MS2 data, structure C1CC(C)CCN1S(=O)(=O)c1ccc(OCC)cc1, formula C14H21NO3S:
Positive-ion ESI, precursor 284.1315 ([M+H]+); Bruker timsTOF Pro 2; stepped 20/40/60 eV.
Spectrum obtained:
Small (0-5%): 81.034; 84.081; 92.026; 93.033; 103.054
Medium (5-30%): 65.039; 77.039; 91.054; 98.097; 109.029; 137.060; 187.025
Large (30-100%): 121.065; 185.027; 284.132
CCS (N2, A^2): 164.2
